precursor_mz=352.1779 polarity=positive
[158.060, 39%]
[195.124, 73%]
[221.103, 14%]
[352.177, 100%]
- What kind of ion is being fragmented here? [M+H]+
- What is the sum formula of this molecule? C19H21N5O2
- Formula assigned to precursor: C19H22N5O2+
- Substance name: 2-[4-(6-methoxypyrimidin-4-yl)piperazine-1-carbonyl]-6-methyl-1H-indole
- Can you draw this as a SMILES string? COc1cc(N2CCN(C(=O)c3cc4ccc(C)cc4[nH]3)CC2)ncn1
- Instrument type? Bruker timsTOF Pro 2
- Energy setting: 20 eV
- Collision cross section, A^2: 192.0
